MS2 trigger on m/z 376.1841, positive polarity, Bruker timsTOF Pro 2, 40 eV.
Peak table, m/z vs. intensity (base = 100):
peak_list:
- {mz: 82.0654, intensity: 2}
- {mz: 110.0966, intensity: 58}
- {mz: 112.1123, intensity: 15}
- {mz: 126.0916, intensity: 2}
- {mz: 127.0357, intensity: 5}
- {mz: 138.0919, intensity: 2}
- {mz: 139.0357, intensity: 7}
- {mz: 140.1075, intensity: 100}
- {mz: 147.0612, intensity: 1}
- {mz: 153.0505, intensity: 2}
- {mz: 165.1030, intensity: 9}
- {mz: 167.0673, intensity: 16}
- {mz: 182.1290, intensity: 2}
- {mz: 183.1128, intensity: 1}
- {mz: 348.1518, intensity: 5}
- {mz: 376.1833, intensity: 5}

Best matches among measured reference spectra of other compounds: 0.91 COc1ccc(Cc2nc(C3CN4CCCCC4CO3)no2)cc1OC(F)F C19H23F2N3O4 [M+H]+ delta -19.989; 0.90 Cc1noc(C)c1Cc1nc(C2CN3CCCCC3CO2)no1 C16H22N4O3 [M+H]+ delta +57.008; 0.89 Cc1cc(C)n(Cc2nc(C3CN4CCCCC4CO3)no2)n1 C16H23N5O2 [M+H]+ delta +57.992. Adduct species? [M+H]+. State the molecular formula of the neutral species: C20H23F2N3O2. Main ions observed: 167.0673 C10H9F2+; 140.1075 C8H14NO+; 139.0357 C8H5F2+; 112.1123 C7H14N+; 110.0966 C7H12N+. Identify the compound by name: 5-[1-(2,4-difluorophenyl)cyclobutyl]-3-[(3R)-octahydropyrido[2,1-c][1,4]oxazin-3-yl]-1,2,4-oxadiazole. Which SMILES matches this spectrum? Fc1ccc(C2(c3nc(C4CN5CCCCC5CO4)no3)CCC2)c(F)c1.
